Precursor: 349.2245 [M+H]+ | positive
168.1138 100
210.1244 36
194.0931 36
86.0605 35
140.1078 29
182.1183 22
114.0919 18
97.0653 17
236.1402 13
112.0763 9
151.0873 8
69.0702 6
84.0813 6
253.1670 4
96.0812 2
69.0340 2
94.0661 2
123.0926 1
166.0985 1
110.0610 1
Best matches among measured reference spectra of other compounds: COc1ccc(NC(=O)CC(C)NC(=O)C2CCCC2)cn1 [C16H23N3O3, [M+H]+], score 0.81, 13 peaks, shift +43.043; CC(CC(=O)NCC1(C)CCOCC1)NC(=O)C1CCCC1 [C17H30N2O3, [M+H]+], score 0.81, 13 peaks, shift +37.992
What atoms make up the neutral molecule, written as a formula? C18H28N4O3
What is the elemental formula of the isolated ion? C18H29N4O3+
Groups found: amide, piperidine
Predicted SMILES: Cc1noc(C2CCN(C(=O)CC(C)NC(=O)C3CCCC3)CC2)n1
Compound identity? N-{4-[4-(3-methyl-1,2,4-oxadiazol-5-yl)piperidin-1-yl]-4-oxobutan-2-yl}cyclopentanecarboxamide
MS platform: Bruker timsTOF Pro 2
Collision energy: 40 eV
Collision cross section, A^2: 192.1
